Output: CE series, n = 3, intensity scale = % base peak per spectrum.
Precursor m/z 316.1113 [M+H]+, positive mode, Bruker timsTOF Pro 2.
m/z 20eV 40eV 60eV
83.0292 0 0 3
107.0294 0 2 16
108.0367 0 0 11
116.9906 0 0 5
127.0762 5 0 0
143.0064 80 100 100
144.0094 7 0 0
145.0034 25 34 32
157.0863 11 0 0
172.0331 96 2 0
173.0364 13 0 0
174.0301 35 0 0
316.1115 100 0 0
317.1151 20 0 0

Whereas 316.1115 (C15H20ClFNO3+) is the most intense fragment under gentle conditions, 143.0064 (C7H5ClF+) prevails under harsh ones.
- Suggest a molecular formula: C15H19ClFNO3
- Which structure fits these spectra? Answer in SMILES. O=C(O)C(CNCc1ccc(Cl)cc1F)C1CCOCC1
